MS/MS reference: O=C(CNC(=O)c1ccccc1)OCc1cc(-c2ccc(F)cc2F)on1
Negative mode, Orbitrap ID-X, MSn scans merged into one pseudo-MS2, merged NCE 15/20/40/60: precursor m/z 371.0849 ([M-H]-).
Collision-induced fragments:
MAJOR, >30%	116.0505 [C8H6N-]	160.0400 [C9H6NO2-]
MODERATE, 5-30%	65.9983 [C3NO-]	132.0454 [C8H6NO-]
MINOR, <5%	92.0506 [C6H6N-]	93.0146 [C6H2F-]	180.0263 [C9H4F2NO-]
